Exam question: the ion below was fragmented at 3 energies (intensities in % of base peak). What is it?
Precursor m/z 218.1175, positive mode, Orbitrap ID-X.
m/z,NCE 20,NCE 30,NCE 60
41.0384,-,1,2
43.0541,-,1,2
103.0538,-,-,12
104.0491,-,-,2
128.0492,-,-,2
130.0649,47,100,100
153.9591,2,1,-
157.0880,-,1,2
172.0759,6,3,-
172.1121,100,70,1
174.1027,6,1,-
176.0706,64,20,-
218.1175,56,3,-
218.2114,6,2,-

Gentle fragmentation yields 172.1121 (C12H14N+) as the main ion, while stronger fragmentation makes 130.0649 (C9H8N+) the main ion.
Q: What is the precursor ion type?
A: [M+H]+
Q: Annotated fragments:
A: 176.0706 C10H10NO2+; 172.1121 C12H14N+; 130.0649 C9H8N+
Q: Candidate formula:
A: C13H15NO2
Q: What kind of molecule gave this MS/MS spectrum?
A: Organoheterocyclic compounds > Indoles and derivatives
Q: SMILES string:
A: CC(C)n1cc(CC(=O)O)c2ccccc21
